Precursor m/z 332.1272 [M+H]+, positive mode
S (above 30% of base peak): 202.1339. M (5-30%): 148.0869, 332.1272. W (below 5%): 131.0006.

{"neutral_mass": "331.1200", "formula": "C16H18ClN5O", "precursor_ion": "C16H19ClN5O+", "fragments": "202.1339 C12H16N3+; 148.0869 C8H10N3+", "smiles": "Clc1cnc(OC2CCN(c3ccnc(C4CC4)n3)CC2)nc1", "instrument": "Orbitrap ID-X", "collision_energy": "30% (normalized)"}
